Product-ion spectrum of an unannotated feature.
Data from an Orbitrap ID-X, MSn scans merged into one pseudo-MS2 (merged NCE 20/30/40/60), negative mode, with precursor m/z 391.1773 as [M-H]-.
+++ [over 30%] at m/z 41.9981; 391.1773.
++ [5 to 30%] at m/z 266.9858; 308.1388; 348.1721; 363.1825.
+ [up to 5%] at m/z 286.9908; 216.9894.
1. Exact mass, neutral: 392.1848
2. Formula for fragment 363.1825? C21H23N4O2-
3. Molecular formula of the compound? C22H24N4O3
4. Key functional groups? amide; urea; benzene ring
5. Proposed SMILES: CN(Cc1ccc(C(=O)NC2CC2)cc1)C(=O)c1cccc(N2CCNC2=O)c1
